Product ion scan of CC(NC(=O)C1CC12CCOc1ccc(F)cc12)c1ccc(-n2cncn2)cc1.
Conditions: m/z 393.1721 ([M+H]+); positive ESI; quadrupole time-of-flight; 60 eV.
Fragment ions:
picco 172.088: 961, picco 160.088: 106, picco 146.077: 216, picco 145.077: 418, picco 145.064: 113, picco 131.061: 999, picco 118.066: 166.
Ion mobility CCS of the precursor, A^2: 199.8
